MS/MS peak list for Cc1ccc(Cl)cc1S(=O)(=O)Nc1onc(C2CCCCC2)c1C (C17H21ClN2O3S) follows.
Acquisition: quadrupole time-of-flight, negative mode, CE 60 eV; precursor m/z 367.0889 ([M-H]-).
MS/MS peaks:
>30% at m/z 203.9895.
5-30% at m/z 79.9811 125.0170 140.0281 141.0119 170.9678 188.9783.
<5% at m/z 77.9655 78.9725 104.0505.
Collision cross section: 188.4
